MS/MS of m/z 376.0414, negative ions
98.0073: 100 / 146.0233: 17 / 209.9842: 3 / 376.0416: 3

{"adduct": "[M-H]-", "candidate_formulas": "C14H14F3N3O2S2 (+1.9 ppm), C11H16ClN7O2S2 (-2.3 ppm), C11H19Cl2FN3O4P (+3.3 ppm), C12H18ClF2NO6S (-6.5 ppm), C17H11N7S2 (-8.1 ppm); 160 CHNOPSFCl formulas within 10 ppm", "formula": "C14H14F3N3O2S2", "fragments": "209.9842 C6H3F3NO2S-, 98.0073 C4H4NS-", "rdbe": "8", "groups": "sulfonamide; pyridine; thiazole; trifluoromethyl", "smiles": "c1nc(C(F)(F)F)ccc1S(=O)(=O)NC(c1ncc(C)s1)C1CC1", "instrument": "Bruker timsTOF Pro 2", "collision_energy": "40 eV", "ccs": "175.4"}
